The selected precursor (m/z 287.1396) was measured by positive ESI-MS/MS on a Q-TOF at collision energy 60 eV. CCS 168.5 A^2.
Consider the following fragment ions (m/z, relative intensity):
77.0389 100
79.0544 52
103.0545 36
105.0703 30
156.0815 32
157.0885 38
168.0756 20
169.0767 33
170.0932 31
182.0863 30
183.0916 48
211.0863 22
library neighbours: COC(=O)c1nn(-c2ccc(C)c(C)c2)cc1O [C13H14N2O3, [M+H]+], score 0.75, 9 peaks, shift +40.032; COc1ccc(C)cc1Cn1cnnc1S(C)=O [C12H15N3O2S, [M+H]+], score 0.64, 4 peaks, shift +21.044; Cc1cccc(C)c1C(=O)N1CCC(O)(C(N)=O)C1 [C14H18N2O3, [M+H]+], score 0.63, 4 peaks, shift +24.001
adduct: [M+H]+
neutral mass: 286.1317
formula: C16H18N2O3
smiles: COCC(=O)Nc1cccnc1Oc1cccc(C)c1C
